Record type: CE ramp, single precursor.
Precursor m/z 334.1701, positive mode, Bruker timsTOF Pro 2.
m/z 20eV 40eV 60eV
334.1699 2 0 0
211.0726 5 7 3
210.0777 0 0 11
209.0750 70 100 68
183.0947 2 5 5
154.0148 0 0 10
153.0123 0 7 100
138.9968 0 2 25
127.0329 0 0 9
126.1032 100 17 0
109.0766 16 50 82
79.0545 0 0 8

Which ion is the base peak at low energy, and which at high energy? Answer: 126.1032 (C6H12N3+) and 153.0123 (C6H5N2OS+), respectively.
Adduct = [M+H]+
Formula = C16H23N5OS
Smiles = CCC1CCc2nc(NC(=O)NCCc3ccn(C)n3)sc2C1
